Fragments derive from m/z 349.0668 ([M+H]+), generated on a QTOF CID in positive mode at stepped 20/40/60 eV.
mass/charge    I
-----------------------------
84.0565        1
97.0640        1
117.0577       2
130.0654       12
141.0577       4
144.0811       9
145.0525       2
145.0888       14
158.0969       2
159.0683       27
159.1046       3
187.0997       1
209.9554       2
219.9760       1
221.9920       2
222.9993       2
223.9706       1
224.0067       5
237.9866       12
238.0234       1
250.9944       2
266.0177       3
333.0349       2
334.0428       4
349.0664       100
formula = C15H17BrN4O
smiles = Cn1nncc1C(=O)N1CCC(C)(C)c2ccc(Br)cc21
